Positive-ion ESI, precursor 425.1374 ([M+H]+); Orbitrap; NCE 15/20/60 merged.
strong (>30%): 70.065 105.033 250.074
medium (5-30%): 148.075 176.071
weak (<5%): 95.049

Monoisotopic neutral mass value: 424.1302
What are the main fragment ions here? 250.074 C12H13ClN3O+, 176.071 C10H10NO2+, 148.075 C9H10NO+, 105.033 C7H5O+, 70.065 C4H8N+
What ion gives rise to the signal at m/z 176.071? C10H10NO2+
Telltale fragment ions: 105.033 = benzoyl; 70.065 = pyrrolinium (proline/pyrrolidine immonium)
Which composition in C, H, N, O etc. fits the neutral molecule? C22H21ClN4O3
Report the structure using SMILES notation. CC(NC(=O)c1ccccc1)C(=O)N1CCCC1c1nc(-c2cccc(Cl)c2)no1
Proposed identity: N-(1-{2-[3-(3-CHLOROPHENYL)-1,2,4-OXADIAZOL-5-YL]PYRROLIDIN-1-YL}-1-OXOPROPAN-2-YL)BENZAMIDE
